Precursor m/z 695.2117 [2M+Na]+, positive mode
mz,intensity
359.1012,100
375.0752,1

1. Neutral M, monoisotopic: 336.1110
2. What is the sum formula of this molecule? C19H16N2O4
3. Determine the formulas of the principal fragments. 359.1012 C19H16N2NaO4+
4. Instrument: Bruker timsTOF Pro 2
5. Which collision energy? 20 eV
6. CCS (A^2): 256.9
